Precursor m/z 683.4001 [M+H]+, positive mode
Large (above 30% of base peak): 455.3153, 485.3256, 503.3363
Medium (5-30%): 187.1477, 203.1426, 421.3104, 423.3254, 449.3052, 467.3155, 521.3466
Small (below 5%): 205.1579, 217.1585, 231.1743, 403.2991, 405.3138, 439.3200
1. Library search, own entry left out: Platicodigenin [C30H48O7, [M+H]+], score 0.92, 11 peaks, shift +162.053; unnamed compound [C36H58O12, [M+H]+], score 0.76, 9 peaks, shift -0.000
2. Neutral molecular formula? C36H58O12
3. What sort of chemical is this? Lipids and lipid-like molecules > Steroids and steroid derivatives
4. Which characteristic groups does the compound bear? carboxylic acid, alcohol, glycoside
5. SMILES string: CC1(C)CCC2(C(=O)O)C(O)CC3(C)C(=CCC4C5(C)CC(O)C(OC6OC(CO)C(O)C(O)C6O)C(CO)(CO)C5CCC43C)C2C1
6. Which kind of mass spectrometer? Orbitrap ID-X
7. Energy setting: 20% (normalized)
